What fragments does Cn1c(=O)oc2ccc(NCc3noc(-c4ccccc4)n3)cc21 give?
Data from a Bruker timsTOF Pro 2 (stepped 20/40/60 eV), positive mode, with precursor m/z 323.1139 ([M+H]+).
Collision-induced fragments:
77.040,14 (C6H5+)
92.051,7 (C6H6N+)
104.051,2 (C7H6N+)
105.035,40
120.045,11 (C7H6NO+)
131.061,3 (C8H7N2+)
148.040,3 (C8H6NO2+)
149.048,24
157.064,6
158.072,6 (C9H8N3+)
175.051,4 (C9H7N2O2+)
177.066,100 (C9H9N2O2+)
202.062,4
220.087,2
261.114,24
266.095,3
279.124,26 (C16H15N4O+)
323.114,11 (C17H15N4O3+)
CCS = 267.4
